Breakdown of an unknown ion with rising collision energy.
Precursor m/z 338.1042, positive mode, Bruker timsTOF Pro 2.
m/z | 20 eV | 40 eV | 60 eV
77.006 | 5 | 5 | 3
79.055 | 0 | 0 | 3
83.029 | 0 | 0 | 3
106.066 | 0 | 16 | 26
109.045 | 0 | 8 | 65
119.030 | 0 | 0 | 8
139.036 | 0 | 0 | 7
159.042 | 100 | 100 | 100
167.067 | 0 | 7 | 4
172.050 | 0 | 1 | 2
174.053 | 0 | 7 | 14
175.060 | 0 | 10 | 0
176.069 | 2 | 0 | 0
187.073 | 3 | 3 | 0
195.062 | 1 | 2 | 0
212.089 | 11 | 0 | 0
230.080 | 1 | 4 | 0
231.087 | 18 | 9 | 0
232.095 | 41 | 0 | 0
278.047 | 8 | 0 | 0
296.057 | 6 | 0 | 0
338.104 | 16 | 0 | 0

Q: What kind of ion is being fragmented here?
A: [M+H]+
Q: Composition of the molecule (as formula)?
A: C14H18F3NO3S
Q: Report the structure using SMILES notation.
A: CC(C)S(=O)(=O)C(C)C(=O)NCc1ccc(C(F)(F)F)cc1
